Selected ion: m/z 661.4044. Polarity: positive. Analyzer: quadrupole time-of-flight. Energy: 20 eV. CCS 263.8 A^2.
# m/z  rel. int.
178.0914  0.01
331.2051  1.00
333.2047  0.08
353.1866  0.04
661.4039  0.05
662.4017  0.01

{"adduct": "[2M+H]+", "neutral_mass": "330.1977", "fragments": "331.2051 C16H31N2O3S+", "formula": "C16H30N2O3S", "smiles": "CC1CCCCC1CNC(=O)NC1CCCC(S(C)(=O)=O)C1"}
